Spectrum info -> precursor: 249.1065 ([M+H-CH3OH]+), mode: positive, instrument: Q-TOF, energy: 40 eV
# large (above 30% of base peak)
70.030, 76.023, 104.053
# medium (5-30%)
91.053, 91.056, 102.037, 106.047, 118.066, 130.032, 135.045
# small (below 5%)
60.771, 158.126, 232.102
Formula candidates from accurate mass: C9H15F3N6O (-1.8 ppm), C14H20N2O2S (+3.2 ppm), C13H25ClO2S (-3.4 ppm), C7H17FN8OS (+8.7 ppm); 24 CHNOPSFCl formulas within 10 ppm. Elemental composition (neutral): C14H20N2O2S. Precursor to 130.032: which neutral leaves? C8H9N. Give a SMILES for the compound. COCc1ccc(CNC(=O)N2CCSCC2)cc1.
